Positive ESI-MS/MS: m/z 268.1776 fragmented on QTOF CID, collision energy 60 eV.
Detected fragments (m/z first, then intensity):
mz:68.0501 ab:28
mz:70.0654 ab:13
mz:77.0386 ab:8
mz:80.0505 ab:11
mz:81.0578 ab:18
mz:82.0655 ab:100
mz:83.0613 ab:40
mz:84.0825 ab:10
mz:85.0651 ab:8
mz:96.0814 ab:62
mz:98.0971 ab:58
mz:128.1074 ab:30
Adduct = [M+H]+
Formula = C12H21N5O2
Groups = ester, methoxy, tertiary amine
Name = methyl 2-[cyclopropyl({[1-(propan-2-yl)-1H-1,2,3,4-tetrazol-5-yl]methyl})amino]propanoate
Smiles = COC(=O)C(C)N(Cc1nnnn1C(C)C)C1CC1
